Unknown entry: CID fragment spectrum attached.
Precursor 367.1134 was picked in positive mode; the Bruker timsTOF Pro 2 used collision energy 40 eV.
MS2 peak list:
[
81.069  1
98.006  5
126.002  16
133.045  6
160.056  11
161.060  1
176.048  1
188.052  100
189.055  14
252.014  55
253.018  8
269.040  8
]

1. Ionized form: [M+H]+
2. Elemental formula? C17H19FN2O4S
3. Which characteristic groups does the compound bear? sulfonamide; benzene ring; pyridine; aryl fluoride
4. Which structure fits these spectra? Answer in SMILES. CC1(NS(=O)(=O)c2cccnc2Oc2ccc(F)cc2)CCOCC1
